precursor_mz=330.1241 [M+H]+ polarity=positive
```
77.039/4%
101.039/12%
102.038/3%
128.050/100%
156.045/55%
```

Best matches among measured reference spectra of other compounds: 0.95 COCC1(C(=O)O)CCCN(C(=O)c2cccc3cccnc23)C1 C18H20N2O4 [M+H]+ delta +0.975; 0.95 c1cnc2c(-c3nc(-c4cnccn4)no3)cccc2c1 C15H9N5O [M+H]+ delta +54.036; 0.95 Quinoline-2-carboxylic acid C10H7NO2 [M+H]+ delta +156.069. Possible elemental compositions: C20H15N3O2 (+1.2 ppm), C15H18F3N3S (-1.6 ppm), C11H22Cl2FN5O (-5.2 ppm); 57 CHNOPSFCl formulas within 10 ppm. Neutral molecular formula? C20H15N3O2. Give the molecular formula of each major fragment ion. 156.045 C10H6NO+, 128.050 C9H6N+, 77.039 C6H5+. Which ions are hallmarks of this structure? 77.039 = phenyl. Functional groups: amide; benzene ring; pyridine; alkyne. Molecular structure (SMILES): C#CCNC(=O)c1ccccc1NC(=O)c1cccc2cccnc12. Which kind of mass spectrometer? Bruker timsTOF Pro 2. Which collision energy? 60 eV. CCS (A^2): 179.1.
